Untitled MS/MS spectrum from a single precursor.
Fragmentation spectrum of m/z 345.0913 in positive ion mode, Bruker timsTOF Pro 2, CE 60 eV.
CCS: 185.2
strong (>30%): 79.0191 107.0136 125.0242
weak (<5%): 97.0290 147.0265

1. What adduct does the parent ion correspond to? [M+H]+
2. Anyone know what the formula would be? C17H16N2O4S
3. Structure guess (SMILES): CC1CCc2c(sc3ncn(Cc4cc(C(=O)O)co4)c(=O)c23)C1
